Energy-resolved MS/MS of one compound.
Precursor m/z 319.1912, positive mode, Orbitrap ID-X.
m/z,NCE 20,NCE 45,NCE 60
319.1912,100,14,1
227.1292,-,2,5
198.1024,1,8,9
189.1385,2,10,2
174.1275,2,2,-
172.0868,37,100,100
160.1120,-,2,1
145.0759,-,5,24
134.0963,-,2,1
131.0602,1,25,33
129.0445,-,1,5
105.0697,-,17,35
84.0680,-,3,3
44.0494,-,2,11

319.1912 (C20H23N4+) rules the low-energy spectrum, and 172.0868 (C10H10N3+) rules the high-energy one.
1. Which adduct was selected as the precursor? [M+H]+
2. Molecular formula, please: C20H22N4
3. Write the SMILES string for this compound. c1ccc(CCN2CCN(c3ncnc4ccccc34)CC2)cc1
